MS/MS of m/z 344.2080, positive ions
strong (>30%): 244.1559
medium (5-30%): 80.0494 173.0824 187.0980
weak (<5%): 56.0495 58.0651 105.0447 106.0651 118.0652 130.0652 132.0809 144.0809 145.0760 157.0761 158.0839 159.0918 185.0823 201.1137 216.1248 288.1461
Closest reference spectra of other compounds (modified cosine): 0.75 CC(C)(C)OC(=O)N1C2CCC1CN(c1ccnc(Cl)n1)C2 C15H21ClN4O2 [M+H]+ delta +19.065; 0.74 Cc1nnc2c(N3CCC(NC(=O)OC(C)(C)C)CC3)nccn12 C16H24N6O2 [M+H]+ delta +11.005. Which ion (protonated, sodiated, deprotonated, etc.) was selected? [M+H]+. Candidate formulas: C18H25N5O2 (-0.3 ppm), C9H27FN9O2P (-0.6 ppm), C13H26ClN9 (+2.2 ppm), C15H26FN5O3 (-3.6 ppm); 14 CHNOPSFCl formulas within 5 ppm. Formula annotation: C18H25N5O2. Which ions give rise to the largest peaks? 244.1559 C13H18N5+; 201.1137 C11H13N4+; 187.0980 C10H11N4+; 173.0824 C9H9N4+; 80.0494 C5H6N+. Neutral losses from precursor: C5H8O2 (a Boc group, as isobutene + CO2) to 244.1559. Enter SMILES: C(=O)(OC(C)(C)C)N1CCCN(c2cc(-c3ccncc3)[nH]n2)CC1. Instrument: Orbitrap ID-X. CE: NCE 60%.
